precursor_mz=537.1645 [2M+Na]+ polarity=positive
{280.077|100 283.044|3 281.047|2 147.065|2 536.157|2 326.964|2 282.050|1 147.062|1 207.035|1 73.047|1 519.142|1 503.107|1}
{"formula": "C12H13F2NO3", "precursor_ion": "C24H26F4N2NaO6+", "rdbe": "6", "groups": "ester; amide; methoxy; benzene ring; aryl fluoride", "smiles": "COC(=O)CC(C)NC(=O)c1c(F)cccc1F", "instrument": "Bruker timsTOF Pro 2", "collision_energy": "20/40/60 eV combined", "ccs": "216.7"}
